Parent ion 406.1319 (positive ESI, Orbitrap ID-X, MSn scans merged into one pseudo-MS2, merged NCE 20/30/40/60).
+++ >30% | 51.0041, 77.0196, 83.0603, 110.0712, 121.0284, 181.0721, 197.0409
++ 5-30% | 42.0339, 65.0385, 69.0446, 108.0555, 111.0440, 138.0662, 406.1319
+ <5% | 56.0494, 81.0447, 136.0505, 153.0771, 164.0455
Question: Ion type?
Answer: [M+H]+
Question: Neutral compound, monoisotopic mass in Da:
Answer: 405.1249
Question: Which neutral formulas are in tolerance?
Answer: C18H17F2N5O4 (-0.6 ppm), C12H21FN9O2PS (-3.5 ppm), C13H21ClFN9OS (-4.0 ppm), C10H24FN7O5S2 (-4.5 ppm); 75 CHNOPSFCl formulas within 5 ppm
Question: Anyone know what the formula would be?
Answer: C18H17F2N5O4
Question: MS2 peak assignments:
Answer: 197.0409 C10H7F2O2+; 110.0712 C5H8N3+; 77.0196 C3H3F2+
Question: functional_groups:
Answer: amide, imide, urea, benzene ring, imidazole
Question: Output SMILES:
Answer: Cn1ccnc1C1(CNC(=O)c2ccc(OC3CC3(F)F)cc2)NC(=O)NC1=O
